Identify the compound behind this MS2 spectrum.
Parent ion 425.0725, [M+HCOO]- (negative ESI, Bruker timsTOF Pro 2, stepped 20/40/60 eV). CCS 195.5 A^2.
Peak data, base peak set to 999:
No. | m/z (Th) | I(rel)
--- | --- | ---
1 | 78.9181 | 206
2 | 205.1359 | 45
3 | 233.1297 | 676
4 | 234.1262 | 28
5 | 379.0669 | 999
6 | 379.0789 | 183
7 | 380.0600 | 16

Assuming [M+HCOO]-, what neutral mass results? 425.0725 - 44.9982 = 380.0743 Da.
The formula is C17H21BrN2O3 (+2.0 ppm, RDBE 8).
So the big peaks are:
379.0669 C17H20BrN2O3-, loss of formic acid from the adduct (CH2O2)
233.1297 C13H17N2O2-, loss of C5H5BrO3
205.1359 C12H17N2O-, loss of C6H5BrO4
78.9181 Br-, loss of C18H22N2O5; bromide
Substructures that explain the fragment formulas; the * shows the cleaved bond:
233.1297 *C(=O)NCC(=O)NC12CC3CC(CC(C3)C1)C2
205.1359 *NCC(=O)NC12CC3CC(CC(C3)C1)C2
Our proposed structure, O=C(CNC(=O)c1ccc(Br)o1)NC12CC3CC(CC(C3)C1)C2, matches the formula C17H21BrN2O3.
